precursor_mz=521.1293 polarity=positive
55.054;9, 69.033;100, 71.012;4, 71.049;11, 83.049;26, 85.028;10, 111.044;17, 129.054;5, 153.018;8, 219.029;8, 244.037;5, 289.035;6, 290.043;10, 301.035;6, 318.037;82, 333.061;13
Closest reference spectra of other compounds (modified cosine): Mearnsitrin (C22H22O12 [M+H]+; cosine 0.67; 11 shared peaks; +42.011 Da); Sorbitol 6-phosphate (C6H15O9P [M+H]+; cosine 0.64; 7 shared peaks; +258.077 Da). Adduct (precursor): [M+H]+. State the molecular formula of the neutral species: C24H24O13. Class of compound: Flavonoids / Flavonoid glycosides. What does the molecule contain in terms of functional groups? ester, phenol, alcohol, methoxy, benzene ring. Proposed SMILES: O=c1c(OC2OC(C)C(OC(C)=O)C(O)C2O)c(-c2cc(O)c(OC)c(O)c2)oc2cc(O)cc(O)c12. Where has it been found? Syzygium cumini. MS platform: Orbitrap ID-X. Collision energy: 60% (normalized).
